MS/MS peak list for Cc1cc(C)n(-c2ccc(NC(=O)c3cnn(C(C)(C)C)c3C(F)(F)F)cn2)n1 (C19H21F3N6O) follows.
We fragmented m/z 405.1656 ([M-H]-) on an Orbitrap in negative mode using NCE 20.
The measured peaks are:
405.166=100 C19H20F3N6O-
191.079=48 C8H10F3N2-
135.017=36 C4H2F3N2-
349.103=12 C15H12F3N6O-
213.077=3
121.076=3 C7H9N2-
